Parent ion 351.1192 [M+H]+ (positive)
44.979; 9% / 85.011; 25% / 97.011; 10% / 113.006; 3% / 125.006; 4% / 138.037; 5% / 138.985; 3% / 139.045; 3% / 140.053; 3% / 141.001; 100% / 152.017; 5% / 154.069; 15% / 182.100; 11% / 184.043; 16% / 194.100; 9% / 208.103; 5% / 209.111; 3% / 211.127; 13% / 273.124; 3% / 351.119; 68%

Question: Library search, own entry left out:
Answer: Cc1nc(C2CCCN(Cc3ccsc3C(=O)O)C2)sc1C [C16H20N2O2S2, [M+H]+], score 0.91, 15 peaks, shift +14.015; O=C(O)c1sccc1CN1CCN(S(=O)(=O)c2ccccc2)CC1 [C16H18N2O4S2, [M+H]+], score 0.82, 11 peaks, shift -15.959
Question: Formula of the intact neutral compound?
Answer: C17H22N2O2S2
Question: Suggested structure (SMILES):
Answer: CC(C)c1csc(C2CCCN(Cc3ccsc3C(=O)O)C2)n1
Question: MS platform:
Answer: Orbitrap ID-X, MSn scans merged into one pseudo-MS2
Question: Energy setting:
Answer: stepped or merged NCE 20/40/45/60
